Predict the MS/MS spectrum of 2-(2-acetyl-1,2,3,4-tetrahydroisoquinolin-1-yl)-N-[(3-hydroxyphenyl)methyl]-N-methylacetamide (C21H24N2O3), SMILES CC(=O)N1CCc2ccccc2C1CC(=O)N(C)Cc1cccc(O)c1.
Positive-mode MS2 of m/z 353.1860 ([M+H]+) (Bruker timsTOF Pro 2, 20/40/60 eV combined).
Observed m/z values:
105.0699   4 [C8H9+]
107.0493   3 [C7H7O+]
117.0576   3 [C8H7N+]
132.0812   100 [C9H10N+]
174.0919   52 [C11H12NO+]
180.1024   5 [C10H14NO2+]
216.1024   21 [C13H14NO2+]
353.1848   3 [C21H25N2O3+]
